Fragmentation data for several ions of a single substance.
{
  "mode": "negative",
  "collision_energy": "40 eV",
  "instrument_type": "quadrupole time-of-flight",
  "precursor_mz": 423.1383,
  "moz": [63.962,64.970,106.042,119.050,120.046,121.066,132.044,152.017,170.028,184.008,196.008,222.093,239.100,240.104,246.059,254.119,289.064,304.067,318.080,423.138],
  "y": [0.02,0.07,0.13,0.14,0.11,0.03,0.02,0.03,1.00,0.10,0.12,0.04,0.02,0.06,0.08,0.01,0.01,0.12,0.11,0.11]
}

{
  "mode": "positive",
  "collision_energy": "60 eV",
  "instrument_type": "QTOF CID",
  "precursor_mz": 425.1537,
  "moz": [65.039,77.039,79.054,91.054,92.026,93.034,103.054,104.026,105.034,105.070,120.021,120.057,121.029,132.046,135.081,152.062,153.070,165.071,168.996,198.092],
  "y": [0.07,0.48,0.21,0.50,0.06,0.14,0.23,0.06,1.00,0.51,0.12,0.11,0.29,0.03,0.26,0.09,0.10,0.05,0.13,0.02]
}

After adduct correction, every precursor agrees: 424.1456 from 423.1383 as [M-H]-; 424.1464 from 425.1537 as [M+H]+.
Question: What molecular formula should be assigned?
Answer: C23H24N2O4S
Question: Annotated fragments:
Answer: from the [M+H]+ precursor, 135.081 C9H11O+; 105.070 C8H9+; 105.034 C7H5O+; 91.054 C7H7+; 77.039 C6H5+
Question: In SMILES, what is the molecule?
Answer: c1(S(=O)(=O)NCc2ccccc2)cccc(C(=O)NCCc2ccccc2OC)c1
